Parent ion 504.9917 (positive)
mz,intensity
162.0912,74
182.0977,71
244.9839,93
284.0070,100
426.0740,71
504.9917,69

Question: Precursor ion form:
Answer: [M+H]+
Question: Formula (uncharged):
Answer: C22H19Br2FN2O
Question: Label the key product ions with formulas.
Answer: 426.0740 C22H20BrFN2O+; 284.0070 C15H11BrN+; 244.9839 C12H8BrN+; 182.0977 C10H13FNO+; 162.0912 C10H12NO+
Question: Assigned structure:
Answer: Brc1ccc2c(c1)c1cc(Br)ccc1n2CC(F)CNc1cccc(OC)c1
Question: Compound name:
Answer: P7C3-A20
Question: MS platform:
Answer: Orbitrap ID-X
Question: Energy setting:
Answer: 20% (normalized)
